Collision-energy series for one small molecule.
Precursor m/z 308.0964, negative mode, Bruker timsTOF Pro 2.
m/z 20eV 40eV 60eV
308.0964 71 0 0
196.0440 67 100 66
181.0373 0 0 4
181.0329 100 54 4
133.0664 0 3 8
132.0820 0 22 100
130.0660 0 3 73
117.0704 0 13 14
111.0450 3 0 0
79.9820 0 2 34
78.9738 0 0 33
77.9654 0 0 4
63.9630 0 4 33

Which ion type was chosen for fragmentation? [M-H]-
Exercise: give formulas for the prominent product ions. 196.0440 C9H10NO2S-; 181.0329 C9H9O2S-; 117.0704 C9H9-; 79.9820 H2NO2S-; 78.9738 HNO2S-; 63.9630 O2S-
Anyone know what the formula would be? C15H19NO4S
Deduced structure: O=S(=O)(NC(C)(C(=O)O)C1CC1)c1ccc2c(c1)CCC2
